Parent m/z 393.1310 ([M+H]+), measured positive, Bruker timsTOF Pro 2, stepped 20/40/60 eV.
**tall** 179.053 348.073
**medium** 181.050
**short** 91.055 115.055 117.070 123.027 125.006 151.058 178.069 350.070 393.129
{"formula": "C19H24N2O3S2", "smiles": "CN(C)S(=O)(=O)c1ccccc1CNC(=O)c1cc2c(s1)CCCCC2"}
